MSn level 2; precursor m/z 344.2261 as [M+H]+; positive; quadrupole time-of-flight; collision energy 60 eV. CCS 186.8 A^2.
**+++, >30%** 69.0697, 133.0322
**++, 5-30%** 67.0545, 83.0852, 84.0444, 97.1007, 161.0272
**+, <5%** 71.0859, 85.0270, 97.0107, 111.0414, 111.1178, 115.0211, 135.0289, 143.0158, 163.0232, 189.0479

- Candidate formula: C18H33NO3S
- What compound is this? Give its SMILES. CC(C)(C)C(CC1CCCCC1)NC(=O)CC1CCS(=O)(=O)C1
